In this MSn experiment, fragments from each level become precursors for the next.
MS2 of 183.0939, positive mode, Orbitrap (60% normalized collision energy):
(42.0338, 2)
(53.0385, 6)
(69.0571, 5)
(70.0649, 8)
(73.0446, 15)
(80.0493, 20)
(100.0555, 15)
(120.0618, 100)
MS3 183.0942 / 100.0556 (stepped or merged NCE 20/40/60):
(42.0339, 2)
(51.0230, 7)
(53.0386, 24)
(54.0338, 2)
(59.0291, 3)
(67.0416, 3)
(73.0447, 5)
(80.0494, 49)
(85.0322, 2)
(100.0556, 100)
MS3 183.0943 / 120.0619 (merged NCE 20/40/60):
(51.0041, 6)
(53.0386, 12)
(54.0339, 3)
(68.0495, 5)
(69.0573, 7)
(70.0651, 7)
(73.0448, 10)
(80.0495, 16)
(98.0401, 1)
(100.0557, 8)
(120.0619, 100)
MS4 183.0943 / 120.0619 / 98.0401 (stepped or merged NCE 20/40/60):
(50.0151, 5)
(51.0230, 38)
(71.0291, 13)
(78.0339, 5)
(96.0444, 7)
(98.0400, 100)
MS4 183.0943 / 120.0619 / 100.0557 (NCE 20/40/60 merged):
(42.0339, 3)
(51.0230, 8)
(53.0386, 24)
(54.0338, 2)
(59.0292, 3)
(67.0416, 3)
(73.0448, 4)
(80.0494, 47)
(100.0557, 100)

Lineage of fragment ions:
C6H13F2N2O2+, minus CH6FNO2 gives C5H7FN+
C6H13F2N2O2+, minus CH5NO2 gives C5H8F2N+, minus FH3 gives C5H5FN+
C6H13F2N2O2+, minus CH5NO2 gives C5H8F2N+, minus FH gives C5H7FN+
1. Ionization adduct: [M+H]+
2. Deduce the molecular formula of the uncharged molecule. C6H12F2N2O2
3. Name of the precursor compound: Eflornithine
4. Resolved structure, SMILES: NCCCC(N)(C(=O)O)C(F)F
